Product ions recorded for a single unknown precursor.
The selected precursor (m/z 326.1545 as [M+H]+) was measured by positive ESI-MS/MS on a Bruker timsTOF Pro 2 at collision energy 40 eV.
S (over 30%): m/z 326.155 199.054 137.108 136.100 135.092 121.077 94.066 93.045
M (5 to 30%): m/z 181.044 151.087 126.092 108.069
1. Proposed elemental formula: C15H23N3O3S
2. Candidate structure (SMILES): Cn1nc2c(c1S(=O)(=O)N1CC3COCC3(C)C1)CCCC2
3. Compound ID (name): 3-({3a-methyl-hexahydro-1H-furo[3,4-c]pyrrol-5-yl}sulfonyl)-2-methyl-4,5,6,7-tetrahydro-2H-indazole
